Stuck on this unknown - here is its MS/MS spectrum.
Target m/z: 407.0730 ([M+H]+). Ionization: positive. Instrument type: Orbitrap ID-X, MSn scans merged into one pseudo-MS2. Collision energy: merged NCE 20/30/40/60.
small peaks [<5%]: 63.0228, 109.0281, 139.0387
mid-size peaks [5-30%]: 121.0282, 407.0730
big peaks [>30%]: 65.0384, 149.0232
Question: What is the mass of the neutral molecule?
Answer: 406.0657
Question: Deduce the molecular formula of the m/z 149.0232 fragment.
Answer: C8H5O3+
Question: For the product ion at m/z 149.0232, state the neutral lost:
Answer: C10H14N2O2S2
Question: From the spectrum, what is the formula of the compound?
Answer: C18H18N2O5S2
Question: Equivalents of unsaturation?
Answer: 11
Question: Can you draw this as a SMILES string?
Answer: O=C(c1ccc2c(c1)OCO2)N1CC2CC1CC2NS(=O)(=O)c1cccs1
